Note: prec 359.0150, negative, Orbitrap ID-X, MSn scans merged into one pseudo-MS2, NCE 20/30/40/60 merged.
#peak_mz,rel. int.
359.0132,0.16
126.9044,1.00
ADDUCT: [M-H]-
FORMULA: C14H17IO3
PRECURSOR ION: C14H16IO3-
FRAGMENTS: 126.9044 I-
DIAGNOSTIC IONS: 126.9044 = iodide
SMILES: COC(=O)C(C)C(c1ccc(I)c(O)c1)C1CC1
